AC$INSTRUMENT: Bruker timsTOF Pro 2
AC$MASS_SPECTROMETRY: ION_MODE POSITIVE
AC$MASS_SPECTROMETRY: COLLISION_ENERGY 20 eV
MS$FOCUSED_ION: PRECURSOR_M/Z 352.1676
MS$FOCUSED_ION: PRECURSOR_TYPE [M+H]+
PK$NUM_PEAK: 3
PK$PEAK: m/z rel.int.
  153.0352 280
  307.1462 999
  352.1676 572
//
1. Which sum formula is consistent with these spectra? C17H22FN3O4
2. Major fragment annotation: 307.1462 C16H20FN2O3+, 153.0352 C8H6FO2+
3. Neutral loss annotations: CH3NO (formamide (or NH3 + CO)) to 307.1462
4. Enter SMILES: COc1cccc(F)c1C(=O)N1CCN(C2(C(N)=O)CCOC2)CC1
